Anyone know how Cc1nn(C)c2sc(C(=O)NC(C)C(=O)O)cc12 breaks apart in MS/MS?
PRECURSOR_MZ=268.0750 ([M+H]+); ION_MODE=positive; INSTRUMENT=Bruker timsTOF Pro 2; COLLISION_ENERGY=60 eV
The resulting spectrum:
strong (>30%): 80.050 110.007 112.023 118.053 119.061 134.007 [C7H4NS+] 135.015 [C7H5NS+] 136.022 [C7H6NS+] 137.018 [C6H5N2S+] 151.034 [C7H7N2S+]
medium (5-30%): 107.061 109.011
Collision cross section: 163.9
